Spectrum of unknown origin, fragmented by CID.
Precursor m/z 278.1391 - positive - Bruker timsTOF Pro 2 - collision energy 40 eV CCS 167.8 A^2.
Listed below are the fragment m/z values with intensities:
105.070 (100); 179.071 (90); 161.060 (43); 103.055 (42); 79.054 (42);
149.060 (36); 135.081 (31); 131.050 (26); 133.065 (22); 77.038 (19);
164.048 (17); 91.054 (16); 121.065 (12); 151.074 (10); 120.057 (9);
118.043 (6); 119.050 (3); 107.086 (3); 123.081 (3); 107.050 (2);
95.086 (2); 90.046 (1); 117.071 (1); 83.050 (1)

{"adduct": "[M+H]+", "formula": "C15H19NO4", "rdbe": "7", "groups": "carboxylic acid, amide, methoxy, benzene ring", "smiles": "O=C(NCCc1ccc(C(=O)O)cc1OC)C1CCC1"}
